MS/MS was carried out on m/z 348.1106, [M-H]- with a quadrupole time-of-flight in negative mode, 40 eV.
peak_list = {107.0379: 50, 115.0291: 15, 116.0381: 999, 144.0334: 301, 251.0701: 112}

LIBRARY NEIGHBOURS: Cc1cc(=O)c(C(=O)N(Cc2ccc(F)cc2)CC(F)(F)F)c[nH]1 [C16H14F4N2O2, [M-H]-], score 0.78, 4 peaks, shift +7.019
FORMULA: C18H15N5O3
SMILES: Cc1nnc(COc2ccc(NC(=O)c3ccc4[nH]cnc4c3)cc2)o1
